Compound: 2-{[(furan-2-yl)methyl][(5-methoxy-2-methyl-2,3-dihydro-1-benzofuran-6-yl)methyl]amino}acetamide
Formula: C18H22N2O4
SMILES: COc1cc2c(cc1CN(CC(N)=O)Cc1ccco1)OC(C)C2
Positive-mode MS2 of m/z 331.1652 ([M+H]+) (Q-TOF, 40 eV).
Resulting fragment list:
m=177.092;h=100(C11H13O2+)  m=147.081;h=69(C10H11O+)
m=121.065;h=18(C8H9O+)  m=91.055;h=12(C7H7+)
m=149.097;h=10(C10H13O+)  m=119.086;h=9(C9H11+)
m=119.050;h=9(C8H7O+)  m=117.071;h=3(C9H9+)
m=107.050;h=3(C7H7O+)  m=175.078;h=3(C11H11O2+)
m=105.070;h=2(C8H9+)
